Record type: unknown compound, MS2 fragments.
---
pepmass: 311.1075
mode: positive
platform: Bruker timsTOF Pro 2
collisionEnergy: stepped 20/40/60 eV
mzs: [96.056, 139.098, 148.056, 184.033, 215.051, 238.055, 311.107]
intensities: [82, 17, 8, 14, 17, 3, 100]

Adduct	[M+H]+
Neutral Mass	310.0997
Precursor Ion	C14H17ClFN4O+
Fragments	184.033 C9H8ClFN+; 148.056 C9H7FN+; 96.056 C4H6N3+
Formula	C14H16ClFN4O
Rdbe	8
Groups	tertiary amine, benzene ring, morpholine, aryl fluoride, aryl chloride
Smiles	Cn1ncc(CN2CCOC(c3ccc(F)cc3Cl)C2)n1
